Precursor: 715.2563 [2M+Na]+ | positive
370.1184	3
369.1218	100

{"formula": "C18H19FN2O4", "precursor_ion": "C36H38F2N4NaO8+", "instrument": "Bruker timsTOF Pro 2", "collision_energy": "60 eV", "ccs": "272.1"}
